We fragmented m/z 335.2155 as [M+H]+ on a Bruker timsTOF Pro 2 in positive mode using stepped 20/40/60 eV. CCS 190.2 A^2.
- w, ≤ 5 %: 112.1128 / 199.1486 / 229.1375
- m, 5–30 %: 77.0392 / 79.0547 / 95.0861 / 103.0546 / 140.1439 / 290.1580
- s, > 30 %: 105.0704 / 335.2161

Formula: C19H30N2OS
Smiles: Cc1cccc(CSCC(=O)NC2CCC(CN(C)C)CC2)c1
